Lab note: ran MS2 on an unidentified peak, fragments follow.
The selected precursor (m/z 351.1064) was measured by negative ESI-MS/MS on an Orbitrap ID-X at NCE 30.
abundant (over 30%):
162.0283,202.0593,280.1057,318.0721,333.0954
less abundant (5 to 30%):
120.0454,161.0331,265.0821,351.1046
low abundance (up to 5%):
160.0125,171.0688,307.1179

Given [M-H]-, one obtains M = 351.1064 + 1.0073 = 352.1137 Da.
Mass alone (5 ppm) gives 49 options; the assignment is C16H15F3N4O2, error -2.9 ppm, RDBE 10.
Sub-formulas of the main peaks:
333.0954 C16H12F3N4O-, loss of water (H2O)
318.0721 C15H9F3N4O-, loss of CH5O
280.1057 C14H13F3N3-, loss of C2HNO2
202.0593 C8H7F3N3-, loss of C8H7NO2
162.0283 C5H3F3N3-, loss of C11H11NO2
Annotated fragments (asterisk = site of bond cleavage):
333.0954 *NC(=O)c1cccc2c1CN(c1cnc(C(F)(F)F)cn1)C2(C)C
202.0593 *N(c1cnc(C(F)(F)F)cn1)C(*)(C)C
162.0283 *N(*)c1cnc(C(F)(F)F)cn1
The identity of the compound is N1(c2cnc(C(F)(F)F)cn2)Cc2c(C(=O)NO)cccc2C1(C)C, formula C16H15F3N4O2.
